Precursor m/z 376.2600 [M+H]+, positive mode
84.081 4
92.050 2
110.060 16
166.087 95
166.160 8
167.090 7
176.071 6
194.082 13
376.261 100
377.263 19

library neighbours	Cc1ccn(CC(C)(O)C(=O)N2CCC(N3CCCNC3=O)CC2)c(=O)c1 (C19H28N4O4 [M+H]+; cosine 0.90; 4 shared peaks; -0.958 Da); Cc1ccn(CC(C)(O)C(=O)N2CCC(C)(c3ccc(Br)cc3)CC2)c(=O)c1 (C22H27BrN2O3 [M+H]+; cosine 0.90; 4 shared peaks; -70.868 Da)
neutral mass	375.2522
formula	C21H33N3O3
fragments	194.082 C10H12NO3+, 176.071 C10H10NO2+, 166.160 C11H20N+, 166.087 C9H12NO2+, 110.060 C6H8NO+, 84.081 C5H10N+
smiles	C1CC(NC(=O)C(C)(O)Cn2ccc(C)cc2=O)CCN1C1CCCCC1
instrument	Bruker timsTOF Pro 2
collision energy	20/40/60 eV combined
ccs	190.6
